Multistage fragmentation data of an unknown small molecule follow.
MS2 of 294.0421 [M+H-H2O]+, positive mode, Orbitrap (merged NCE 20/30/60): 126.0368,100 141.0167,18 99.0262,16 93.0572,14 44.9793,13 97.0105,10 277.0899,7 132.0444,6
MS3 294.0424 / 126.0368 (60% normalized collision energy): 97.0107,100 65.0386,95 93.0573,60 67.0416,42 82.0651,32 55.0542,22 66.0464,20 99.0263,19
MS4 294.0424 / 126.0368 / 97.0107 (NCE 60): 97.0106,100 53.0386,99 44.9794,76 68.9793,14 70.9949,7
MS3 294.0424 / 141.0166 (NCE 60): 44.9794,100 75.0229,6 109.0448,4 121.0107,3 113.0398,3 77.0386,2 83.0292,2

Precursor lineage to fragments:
C14H13FNOS2+, minus C8H5FOS gives C6H8NS+, minus CH3N gives C5H5S+
C14H13FNOS2+, minus C7H7NOS gives C7H6FS+
{"formula": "C14H14FNO2S2", "smiles": "O=C(CSc1ccc(F)cc1)NCC(O)c1ccsc1"}
